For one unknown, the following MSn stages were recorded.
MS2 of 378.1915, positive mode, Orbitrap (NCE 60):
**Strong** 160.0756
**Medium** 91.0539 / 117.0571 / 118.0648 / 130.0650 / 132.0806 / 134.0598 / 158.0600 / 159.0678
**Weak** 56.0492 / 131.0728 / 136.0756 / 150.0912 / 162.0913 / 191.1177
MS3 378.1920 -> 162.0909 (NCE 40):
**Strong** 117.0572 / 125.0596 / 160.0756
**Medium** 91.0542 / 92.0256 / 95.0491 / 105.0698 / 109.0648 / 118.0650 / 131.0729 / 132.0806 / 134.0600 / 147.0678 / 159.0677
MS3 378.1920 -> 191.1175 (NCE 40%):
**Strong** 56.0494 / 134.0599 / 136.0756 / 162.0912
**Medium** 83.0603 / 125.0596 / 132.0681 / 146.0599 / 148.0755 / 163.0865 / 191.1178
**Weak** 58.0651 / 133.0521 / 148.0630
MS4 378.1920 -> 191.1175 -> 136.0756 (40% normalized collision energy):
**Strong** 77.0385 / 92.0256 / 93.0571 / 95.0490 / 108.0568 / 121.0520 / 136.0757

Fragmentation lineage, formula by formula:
C21H24N5O2+ -(C11H12N4O)-> C10H12NO+
C21H24N5O2+ -(C10H9N3O)-> C11H15N2O+ -(C3H5N)-> C8H10NO+
{"adduct": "[M+H]+", "formula": "C21H23N5O2", "smiles": "COc1cccc(N2CCN(C(=O)c3cn(-c4ccc(C)cc4)nn3)CC2)c1"}
